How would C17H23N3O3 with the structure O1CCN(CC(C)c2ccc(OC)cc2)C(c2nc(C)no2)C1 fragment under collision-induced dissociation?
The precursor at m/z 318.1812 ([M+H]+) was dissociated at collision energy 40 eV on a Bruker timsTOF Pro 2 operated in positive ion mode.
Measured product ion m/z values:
91.0548:9[C7H7+] 121.0653:100[C8H9O+] 149.0964:30[C10H13O+]
CCS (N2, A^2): 176.7
